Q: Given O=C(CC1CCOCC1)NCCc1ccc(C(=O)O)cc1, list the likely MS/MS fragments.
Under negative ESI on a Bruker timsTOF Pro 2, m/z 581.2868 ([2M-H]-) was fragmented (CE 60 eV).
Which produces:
ABUNDANT: 246.150 290.139
LESS ABUNDANT: 91.055 112.076 135.044 142.088 216.139
LOW ABUNDANCE: 136.078
Ion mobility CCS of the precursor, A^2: 252.1
